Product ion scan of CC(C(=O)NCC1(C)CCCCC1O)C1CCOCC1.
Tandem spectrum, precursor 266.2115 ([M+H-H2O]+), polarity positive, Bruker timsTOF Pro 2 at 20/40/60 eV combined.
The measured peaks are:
67.0545   13.8
69.0695   3.6
77.0382   3.0
79.0545   5.0
81.0698   6.3
83.0492   64.3
95.0861   10.2
97.0650   44.1
109.1016   46.2
113.0965   8.9
126.1281   17.9
141.0914   82.8
158.1180   12.3
170.1183   2.8
266.2121   100.0
Ion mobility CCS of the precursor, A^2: 164.1
